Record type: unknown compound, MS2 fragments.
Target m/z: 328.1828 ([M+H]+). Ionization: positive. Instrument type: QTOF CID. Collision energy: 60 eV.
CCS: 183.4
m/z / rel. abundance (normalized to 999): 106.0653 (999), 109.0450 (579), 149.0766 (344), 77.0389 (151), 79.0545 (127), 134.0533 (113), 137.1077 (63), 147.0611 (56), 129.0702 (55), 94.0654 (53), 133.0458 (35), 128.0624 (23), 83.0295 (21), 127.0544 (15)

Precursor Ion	C19H23FN3O+
Fragments	149.0766 C10H10F+; 147.0611 C10H8F+; 137.1077 C8H13N2+; 134.0533 C9H7F+; 129.0702 C10H9+; 109.0450 C7H6F+; 106.0653 C7H8N+; 77.0389 C6H5+
Formula	C19H22FN3O
Rdbe	10
Smiles	Cc1ccc(CN(C)C(=O)NC2CCCc3cc(F)ccc32)nc1
Name	1-(6-fluoro-1,2,3,4-tetrahydronaphthalen-1-yl)-3-methyl-3-[(5-methylpyridin-2-yl)methyl]urea
